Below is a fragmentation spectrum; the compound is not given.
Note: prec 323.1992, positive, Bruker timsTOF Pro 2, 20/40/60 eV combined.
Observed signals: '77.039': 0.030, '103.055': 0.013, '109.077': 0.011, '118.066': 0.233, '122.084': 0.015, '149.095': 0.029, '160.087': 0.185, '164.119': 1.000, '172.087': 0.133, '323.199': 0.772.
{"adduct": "[M+H]+", "formula": "C18H22N6", "smiles": "CCc1cc(NCc2nnc(-c3ccccc3)n2C)nc(CC)n1", "name": "2,6-diethyl-N-[(4-methyl-5-phenyl-4H-1,2,4-triazol-3-yl)methyl]pyrimidin-4-amine"}
